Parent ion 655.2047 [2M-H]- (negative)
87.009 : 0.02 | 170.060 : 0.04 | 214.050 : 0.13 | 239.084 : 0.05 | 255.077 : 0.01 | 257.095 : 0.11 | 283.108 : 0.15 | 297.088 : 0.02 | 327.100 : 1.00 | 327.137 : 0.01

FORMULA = C17H16N2O5
RDBE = 11
SMILES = O=C(O)C1CN(C(=O)c2ccc(Oc3cccnc3)cc2)CCO1
INSTRUMENT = Bruker timsTOF Pro 2
COLLISION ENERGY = 60 eV
CCS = 243.1
